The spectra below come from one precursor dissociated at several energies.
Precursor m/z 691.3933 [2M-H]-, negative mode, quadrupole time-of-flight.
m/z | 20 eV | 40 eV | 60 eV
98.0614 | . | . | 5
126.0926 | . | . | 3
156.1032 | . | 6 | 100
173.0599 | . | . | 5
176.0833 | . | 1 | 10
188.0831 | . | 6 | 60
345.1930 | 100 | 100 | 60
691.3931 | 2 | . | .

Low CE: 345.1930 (C18H25N4O3-) most intense. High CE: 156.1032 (C8H14NO2-) most intense.
FRAGMENTS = 345.1930 C18H25N4O3-; 188.0831 C10H10N3O-; 156.1032 C8H14NO2-
FORMULA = C18H26N4O3
SMILES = CCC1CC(C(=O)NCc2c(C)nc3c(c2C)c(=O)[nH]n3C)CCO1
